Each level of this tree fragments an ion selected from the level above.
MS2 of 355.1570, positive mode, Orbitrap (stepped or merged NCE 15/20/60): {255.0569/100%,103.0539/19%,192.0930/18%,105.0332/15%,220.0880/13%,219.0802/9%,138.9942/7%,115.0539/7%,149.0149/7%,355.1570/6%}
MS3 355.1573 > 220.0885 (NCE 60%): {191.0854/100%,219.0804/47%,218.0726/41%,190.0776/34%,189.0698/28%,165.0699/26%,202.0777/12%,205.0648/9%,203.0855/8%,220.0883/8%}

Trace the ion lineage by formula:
C21H24ClN2O+ -(C8H9NO)-> C13H15ClN+
adduct	[M+H]+
formula	C21H23ClN2O
smiles	CN1CCN(C2=C(c3ccccc3)CCOc3cc(Cl)ccc32)CC1
